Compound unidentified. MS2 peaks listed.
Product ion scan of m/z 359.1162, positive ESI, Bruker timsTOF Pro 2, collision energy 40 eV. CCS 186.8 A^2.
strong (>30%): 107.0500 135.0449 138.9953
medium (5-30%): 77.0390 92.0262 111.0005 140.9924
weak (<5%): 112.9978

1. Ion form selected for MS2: [M+H]+
2. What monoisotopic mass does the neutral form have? 358.1084
3. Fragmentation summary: 138.9953 C7H4ClO+; 135.0449 C8H7O2+; 111.0005 C6H4Cl+; 107.0500 C7H7O+; 77.0390 C6H5+
4. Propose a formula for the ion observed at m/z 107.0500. C7H7O+
5. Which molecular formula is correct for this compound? C19H19ClN2O3
6. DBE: 11
7. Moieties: amide, methoxy, benzene ring, piperazine, aryl chloride
8. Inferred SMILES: COc1cccc(C(=O)N2CCN(C(=O)c3ccccc3Cl)CC2)c1
9. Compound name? 1-(2-chlorobenzoyl)-4-(3-methoxybenzoyl)piperazine
